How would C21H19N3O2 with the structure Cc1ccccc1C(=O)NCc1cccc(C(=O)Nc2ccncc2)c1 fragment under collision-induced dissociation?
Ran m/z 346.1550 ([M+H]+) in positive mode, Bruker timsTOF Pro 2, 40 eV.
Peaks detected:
119.050 100 C8H7O+
252.102 45 C16H14NO2+
96.045 25
91.055 10 C7H7+
211.087 3 C13H11N2O+
206.097 2 C15H12N+
121.040 2 C6H5N2O+
184.077 2
Collision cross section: 188.3
